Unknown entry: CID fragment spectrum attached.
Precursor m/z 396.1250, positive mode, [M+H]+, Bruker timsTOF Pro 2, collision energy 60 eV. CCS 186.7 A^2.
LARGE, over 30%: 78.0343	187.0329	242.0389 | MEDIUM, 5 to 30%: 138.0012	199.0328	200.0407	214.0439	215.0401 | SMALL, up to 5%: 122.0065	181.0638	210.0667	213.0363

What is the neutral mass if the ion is [M+H]+? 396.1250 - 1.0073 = 395.1177 Da.
10 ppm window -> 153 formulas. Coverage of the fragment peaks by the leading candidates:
C15H18FN7O3S +0.3 ppm, 100%
C16H22N5O3PS -0.9 ppm, 100%
C18H17N7O2S +3.2 ppm, 100%
Tied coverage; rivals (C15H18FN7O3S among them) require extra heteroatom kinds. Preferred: C18H17N7O2S, +3.2 ppm, RDBE 14.
Peak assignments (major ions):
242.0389 C12H8N3OS+, loss of C6H10N4O
214.0439 C11H8N3S+, loss of C7H10N4O2
200.0407 C11H8N2S+, loss of C7H10N5O2
199.0328 C11H7N2S+, loss of C7H11N5O2
Matched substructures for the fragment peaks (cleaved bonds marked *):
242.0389 *C(=O)Nc1c(-c2cccs2)nc2ccccn12
214.0439 *Nc1c(-c2cccs2)nc2ccccn12
200.0407 *c1c(-c2cccs2)nc2ccccn12
199.0328 *c1c(-c2cccs2)nc2ccccn12
Assigned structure c1csc(-c2nc3ccccn3c2NC(=O)NC2COCC2n2ccnn2)c1; molecular formula C18H17N7O2S.
